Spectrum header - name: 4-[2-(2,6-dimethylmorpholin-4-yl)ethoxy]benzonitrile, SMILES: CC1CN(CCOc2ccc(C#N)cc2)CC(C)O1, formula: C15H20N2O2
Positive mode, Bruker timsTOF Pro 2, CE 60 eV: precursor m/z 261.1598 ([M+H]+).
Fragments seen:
102.0342 = 100
91.0542 = 58
70.0653 = 56
116.0495 = 41
75.0229 = 33
117.0566 = 22
98.0963 = 21
82.0653 = 20
89.0388 = 19
101.0385 = 18
77.0388 = 16
84.0813 = 12
128.0502 = 10
68.0498 = 10
96.0805 = 9
74.0152 = 8
65.0392 = 8
130.0399 = 8
76.0179 = 7
110.0965 = 7
CCS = 169.1
